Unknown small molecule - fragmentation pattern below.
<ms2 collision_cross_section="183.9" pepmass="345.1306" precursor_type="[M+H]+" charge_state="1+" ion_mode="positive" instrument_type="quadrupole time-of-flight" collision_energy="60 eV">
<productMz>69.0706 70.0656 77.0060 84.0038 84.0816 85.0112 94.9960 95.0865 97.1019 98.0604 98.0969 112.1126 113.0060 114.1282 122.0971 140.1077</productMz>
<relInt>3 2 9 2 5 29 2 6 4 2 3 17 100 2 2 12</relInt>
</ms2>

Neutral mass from [M+H]+: 345.1306 - 1.0073 = 344.1233 Da.
A 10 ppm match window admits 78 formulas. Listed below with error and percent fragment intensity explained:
C13H18F2N6OS +0.7 ppm, 100%
C15H24N2O3S2 +1.4 ppm, 100%
C12H20ClF3N4O2 +1.8 ppm, 100%
C10H16F4N6O3 +3.8 ppm, 100%
Explained-intensity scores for C15H24N2O3S2 and C10H16F4N6O3 are indistinguishable; the molecular formula is C15H24N2O3S2 (+1.4 ppm, RDBE 5).
Top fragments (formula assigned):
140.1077 C8H14NO+, loss of C7H11NO2S2
112.1126 C7H14N+, loss of C8H11NO3S2
97.1019 C7H13+, loss of C8H12N2O3S2
95.0865 C7H11+, loss of C8H14N2O3S2
85.0112 C4H5S+, loss of C11H20N2O3S
84.0816 C5H10N+, loss of C10H15NO3S2
77.0060 C2H5OS+, loss of C13H20N2O2S
These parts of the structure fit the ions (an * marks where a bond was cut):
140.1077 *C(=O)N1CCCCCC1C
112.1126 *N1CCCCCC1C
97.1019 *CCCCCC(*)C
95.0865 *CCCCCC(*)C
Answer: N-{[5-(ethanesulfonyl)thiophen-2-yl]methyl}-2-methylazepane-1-carboxamide; C15H24N2O3S2; C1CCCCC(C)N1C(=O)NCc1ccc(S(=O)(=O)CC)s1
